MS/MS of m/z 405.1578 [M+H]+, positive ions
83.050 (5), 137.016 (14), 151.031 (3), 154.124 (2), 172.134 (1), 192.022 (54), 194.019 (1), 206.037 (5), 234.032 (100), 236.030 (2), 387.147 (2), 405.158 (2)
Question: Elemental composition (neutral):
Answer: C21H25ClN2O4
Question: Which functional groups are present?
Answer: amide; benzene ring; morpholine; aryl chloride
Question: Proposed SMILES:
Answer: CC1(C)CN(C(=O)CCc2ncc(-c3ccccc3Cl)o2)CC2(CCOC2)O1
Question: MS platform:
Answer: Bruker timsTOF Pro 2
Question: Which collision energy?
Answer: 40 eV
Question: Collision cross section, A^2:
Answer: 201.7
